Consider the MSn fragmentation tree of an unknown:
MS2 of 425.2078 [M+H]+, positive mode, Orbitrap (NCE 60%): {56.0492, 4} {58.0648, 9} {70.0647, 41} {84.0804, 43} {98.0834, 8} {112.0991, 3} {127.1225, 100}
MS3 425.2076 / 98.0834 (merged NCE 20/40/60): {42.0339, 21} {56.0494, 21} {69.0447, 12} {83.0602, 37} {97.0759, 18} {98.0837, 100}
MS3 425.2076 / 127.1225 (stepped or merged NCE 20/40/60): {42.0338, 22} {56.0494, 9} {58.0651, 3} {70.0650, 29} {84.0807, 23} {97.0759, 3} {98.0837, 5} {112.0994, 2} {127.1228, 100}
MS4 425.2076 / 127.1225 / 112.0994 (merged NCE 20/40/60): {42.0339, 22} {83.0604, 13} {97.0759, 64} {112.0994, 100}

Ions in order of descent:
C24H29N2O5+, minus C19H19O5 gives C5H10N2+
C24H29N2O5+, minus C17H14O5 gives C7H15N2+, minus CH3 gives C6H12N2+
{"formula": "C24H28N2O5", "smiles": "COc1ccc(-c2coc3cc(OCCN4CCN(C)CC4)ccc3c2=O)cc1OC"}
